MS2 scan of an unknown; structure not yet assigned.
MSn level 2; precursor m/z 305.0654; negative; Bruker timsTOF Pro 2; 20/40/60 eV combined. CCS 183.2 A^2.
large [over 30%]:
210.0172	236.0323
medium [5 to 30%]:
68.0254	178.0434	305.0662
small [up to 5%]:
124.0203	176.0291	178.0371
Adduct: [M-H]-
Neutral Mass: 306.0721
Precursor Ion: C12H13N6S2-
Fragments: 236.0323 C10H10N3S2-; 210.0172 C8H8N3S2-; 178.0434 C8H8N3S-; 176.0291 C8H6N3S-; 68.0254 C2H2N3-
Formula: C12H14N6S2
Rdbe: 9
Groups: aniline nitrogen, thioether, thiophene, pyrimidine
Smiles: Cc1sc2nc(SCCn3cncn3)nc(N)c2c1C
